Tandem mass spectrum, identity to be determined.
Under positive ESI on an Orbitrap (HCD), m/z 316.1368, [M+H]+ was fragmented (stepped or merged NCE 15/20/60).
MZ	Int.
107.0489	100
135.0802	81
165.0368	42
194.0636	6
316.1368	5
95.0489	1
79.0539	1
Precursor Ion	C18H22NO2S+
Formula	C18H21NO2S
Rdbe	9
Groups	amide, benzene ring, thiophene
Smiles	CCOc1ccc(CNC(=O)c2cc3c(s2)CCCC3)cc1
